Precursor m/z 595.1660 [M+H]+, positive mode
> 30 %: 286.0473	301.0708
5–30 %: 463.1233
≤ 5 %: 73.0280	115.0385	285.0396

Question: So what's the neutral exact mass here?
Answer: 594.1585
Question: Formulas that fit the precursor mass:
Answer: C27H30O15 (+0.4 ppm), C18H26ClF6N10O2P (+2.8 ppm), C23H38Cl2F2N2O5S2 (+3.4 ppm); 451 CHNOPSFCl formulas within 5 ppm
Question: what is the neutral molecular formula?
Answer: C27H30O15
Question: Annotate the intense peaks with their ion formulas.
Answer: 463.1233 C22H23O11+, 301.0708 C16H13O6+, 286.0473 C15H10O6+
Question: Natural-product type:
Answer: Shikimates and Phenylpropanoids > Isoflavonoids > Isoflavones
Question: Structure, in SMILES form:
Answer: COc1c(OC2OC(COC3OCC(O)C(O)C3O)C(O)C(O)C2O)cc2occ(-c3ccc(O)cc3)c(=O)c2c1O
Question: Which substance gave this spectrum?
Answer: Tectorigenin 7-O-xylosylglucoside
Question: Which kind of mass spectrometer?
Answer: Orbitrap ID-X
Question: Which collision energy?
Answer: merged NCE 15/20/60
